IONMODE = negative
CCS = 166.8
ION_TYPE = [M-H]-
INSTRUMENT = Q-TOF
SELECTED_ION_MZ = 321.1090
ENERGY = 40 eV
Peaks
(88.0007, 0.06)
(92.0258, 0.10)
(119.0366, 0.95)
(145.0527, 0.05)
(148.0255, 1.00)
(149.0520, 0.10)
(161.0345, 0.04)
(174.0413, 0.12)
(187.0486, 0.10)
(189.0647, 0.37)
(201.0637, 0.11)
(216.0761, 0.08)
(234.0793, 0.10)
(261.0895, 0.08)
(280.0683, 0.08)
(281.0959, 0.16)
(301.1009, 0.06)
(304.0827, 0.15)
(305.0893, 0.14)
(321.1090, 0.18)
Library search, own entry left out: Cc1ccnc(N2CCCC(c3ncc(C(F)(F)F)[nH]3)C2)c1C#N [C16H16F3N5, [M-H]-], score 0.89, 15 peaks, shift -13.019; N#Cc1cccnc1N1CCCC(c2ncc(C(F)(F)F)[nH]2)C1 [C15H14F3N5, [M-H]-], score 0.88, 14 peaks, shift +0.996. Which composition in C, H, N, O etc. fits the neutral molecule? C14H13F3N6. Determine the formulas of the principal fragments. 305.0893 C14H10F3N5-, 304.0827 C14H9F3N5-, 281.0959 C14H10FN6-, 201.0637 C9H8F3N2-, 189.0647 C8H8F3N2-, 174.0413 C7H5F3N2-, 148.0255 C5H3F3N2-, 119.0366 C5H3N4-. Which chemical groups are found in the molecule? nitrile, piperidine, imidazole, trifluoromethyl. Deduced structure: N#Cc1nccnc1N1CCCC(c2ncc(C(F)(F)F)[nH]2)C1.
